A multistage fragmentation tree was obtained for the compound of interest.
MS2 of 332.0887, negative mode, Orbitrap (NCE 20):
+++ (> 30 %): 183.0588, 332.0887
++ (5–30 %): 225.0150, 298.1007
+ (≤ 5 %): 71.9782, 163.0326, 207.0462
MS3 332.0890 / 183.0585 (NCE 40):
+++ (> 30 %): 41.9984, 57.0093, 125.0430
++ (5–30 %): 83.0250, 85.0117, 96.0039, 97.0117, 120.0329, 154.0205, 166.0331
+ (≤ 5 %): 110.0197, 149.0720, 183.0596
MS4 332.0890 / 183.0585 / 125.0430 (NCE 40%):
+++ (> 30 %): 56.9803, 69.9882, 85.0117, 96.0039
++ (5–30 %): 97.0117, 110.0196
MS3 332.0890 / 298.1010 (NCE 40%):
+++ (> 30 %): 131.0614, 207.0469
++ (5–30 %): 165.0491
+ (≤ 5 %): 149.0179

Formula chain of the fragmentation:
C16H18N3OS2-, minus C8H7NS gives C8H11N2OS-, minus CH2N2O gives C7H9S-
C16H18N3OS2-, minus H2S gives C16H16N3OS-
Which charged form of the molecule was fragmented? [M-H]-
Formula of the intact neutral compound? C16H19N3OS2
Structure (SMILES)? CCc1c(C(=O)NNC(=S)NCc2ccccc2)csc1C
